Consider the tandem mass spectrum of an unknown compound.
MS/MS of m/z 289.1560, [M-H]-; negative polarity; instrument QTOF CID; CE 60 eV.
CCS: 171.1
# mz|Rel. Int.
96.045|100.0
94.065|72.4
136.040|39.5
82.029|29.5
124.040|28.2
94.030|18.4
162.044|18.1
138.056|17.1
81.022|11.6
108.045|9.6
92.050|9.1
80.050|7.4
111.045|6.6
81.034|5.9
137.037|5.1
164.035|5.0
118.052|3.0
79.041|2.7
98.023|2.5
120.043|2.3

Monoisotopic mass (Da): 290.1630. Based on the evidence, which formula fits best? C16H22N2O3. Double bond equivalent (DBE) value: 7. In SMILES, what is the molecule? Cc1cc(O)cc(=O)n1CC(=O)NCC1(C2CC2)CCC1.
